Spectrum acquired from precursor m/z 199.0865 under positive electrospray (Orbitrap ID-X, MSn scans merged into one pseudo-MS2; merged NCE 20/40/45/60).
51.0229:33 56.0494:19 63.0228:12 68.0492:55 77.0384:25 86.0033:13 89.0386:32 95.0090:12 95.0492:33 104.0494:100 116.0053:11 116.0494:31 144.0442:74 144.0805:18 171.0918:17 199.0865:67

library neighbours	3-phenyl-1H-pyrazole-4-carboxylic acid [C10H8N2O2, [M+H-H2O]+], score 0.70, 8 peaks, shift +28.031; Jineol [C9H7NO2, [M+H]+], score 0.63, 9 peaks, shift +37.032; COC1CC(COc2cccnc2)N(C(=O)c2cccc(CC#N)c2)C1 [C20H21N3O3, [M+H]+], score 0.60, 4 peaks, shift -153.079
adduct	[M+H-H2O]+
neutral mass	216.0899
candidate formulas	C12H12N2O2 (-0.4 ppm), C9H16ClF3 (+2.4 ppm), C7H13ClN6 (+3.5 ppm), C7H15F3N2S (-4.7 ppm)
formula	C12H12N2O2
fragments	171.0918 C11H11N2+; 77.0384 C6H5+
smiles	CCc1[nH]c(-c2ccccc2)nc1C(=O)O
